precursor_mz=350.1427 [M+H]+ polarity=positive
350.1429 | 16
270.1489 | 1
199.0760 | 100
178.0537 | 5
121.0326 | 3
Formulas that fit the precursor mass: C18H21ClFN3O (-0.8 ppm), C18H23NO4S (+1.8 ppm), C13H24ClN5O2S (+4.3 ppm); 64 CHNOPSFCl formulas within 10 ppm
Anyone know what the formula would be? C18H23NO4S
What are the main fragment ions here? 199.0760 C13H11O2+, 178.0537 C6H12NO3S+
Best-matching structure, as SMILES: CCc1ccc(-c2ccc(C(=O)N(C)C(C)CS(C)(=O)=O)o2)cc1
MS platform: Bruker timsTOF Pro 2
CE: 20 eV
Collision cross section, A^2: 185.5
